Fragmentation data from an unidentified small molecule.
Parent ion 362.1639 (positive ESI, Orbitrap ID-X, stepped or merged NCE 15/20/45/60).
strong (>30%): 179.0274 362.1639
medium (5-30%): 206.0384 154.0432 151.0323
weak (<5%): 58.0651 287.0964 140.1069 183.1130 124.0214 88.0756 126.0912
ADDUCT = [M+H]+
FORMULA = C17H23N5O2S
GROUPS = amide; tertiary amine; piperidine; morpholine; pyrazole; thiazole
SMILES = CCc1csc(-n2cc(C(=O)N3CCC4OCCN(C)C4C3)cn2)n1
